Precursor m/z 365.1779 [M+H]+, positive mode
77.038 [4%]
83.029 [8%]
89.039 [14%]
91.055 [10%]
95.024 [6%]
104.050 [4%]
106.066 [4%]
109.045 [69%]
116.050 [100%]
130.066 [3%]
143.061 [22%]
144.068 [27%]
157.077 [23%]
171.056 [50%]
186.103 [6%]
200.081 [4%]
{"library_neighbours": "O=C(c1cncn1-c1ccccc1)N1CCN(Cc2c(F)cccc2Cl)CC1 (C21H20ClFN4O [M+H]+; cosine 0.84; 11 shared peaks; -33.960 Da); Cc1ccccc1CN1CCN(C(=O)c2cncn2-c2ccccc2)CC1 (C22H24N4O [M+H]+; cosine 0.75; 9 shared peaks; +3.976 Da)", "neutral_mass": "364.1699", "candidate_formulas": "C23H25ClN2 (0.0 ppm), C21H21FN4O (+1.9 ppm), C17H30Cl2N2O2 (+6.0 ppm), C16H30ClN2O3P (+6.5 ppm), C19H31Cl2FO (-8.2 ppm); 66 CHNOPSFCl formulas within 10 ppm", "formula": "C21H21FN4O", "precursor_ion": "C21H22FN4O+", "fragments": "171.056 C10H7N2O+, 157.077 C10H9N2+, 144.068 C9H8N2+, 116.050 C8H6N+, 109.045 C7H6F+", "diagnostic_ions": "109.045 = fluorobenzyl; 91.055 = benzyl/tropylium; 77.038 = phenyl", "smiles": "O=C(c1cncn1-c1ccccc1)N1CCN(Cc2ccccc2F)CC1", "instrument": "Bruker timsTOF Pro 2", "collision_energy": "60 eV", "ccs": "189.6"}
